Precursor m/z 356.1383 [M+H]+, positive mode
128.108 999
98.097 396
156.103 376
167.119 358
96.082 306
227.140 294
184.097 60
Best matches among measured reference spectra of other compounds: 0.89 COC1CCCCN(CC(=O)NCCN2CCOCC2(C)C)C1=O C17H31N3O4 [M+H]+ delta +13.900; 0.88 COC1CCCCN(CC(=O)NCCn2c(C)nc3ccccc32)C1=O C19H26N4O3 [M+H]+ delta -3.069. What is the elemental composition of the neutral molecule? C16H22ClN3O4. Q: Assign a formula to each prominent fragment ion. 227.140 C11H19N2O3+; 184.097 C9H14NO3+; 167.119 C9H15N2O+; 156.103 C8H14NO2+; 128.108 C7H14NO+; 98.097 C6H12N+; 96.082 C6H10N+. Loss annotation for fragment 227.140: C5H4ClNO. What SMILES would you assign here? COC1CCCCN(CC(=O)NCCOc2ncccc2Cl)C1=O. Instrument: Bruker timsTOF Pro 2. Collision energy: 40 eV. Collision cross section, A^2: 174.4.
